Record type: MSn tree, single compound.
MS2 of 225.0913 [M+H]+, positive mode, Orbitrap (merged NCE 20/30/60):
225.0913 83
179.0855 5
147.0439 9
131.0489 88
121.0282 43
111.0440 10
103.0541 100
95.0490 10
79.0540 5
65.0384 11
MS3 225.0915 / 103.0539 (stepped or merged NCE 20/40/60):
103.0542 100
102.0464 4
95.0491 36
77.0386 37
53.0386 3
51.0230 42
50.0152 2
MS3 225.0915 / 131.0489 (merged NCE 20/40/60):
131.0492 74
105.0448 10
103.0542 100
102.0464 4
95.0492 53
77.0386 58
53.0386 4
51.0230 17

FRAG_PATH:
C15H13O2+, minus C7H6O2 gives C8H7+
C15H13O2+, minus C6H6O gives C9H7O+
formula	C15H12O2
name	4'-Hydroxychalcone
smiles	O=C(C=Cc1ccccc1)c1ccc(O)cc1
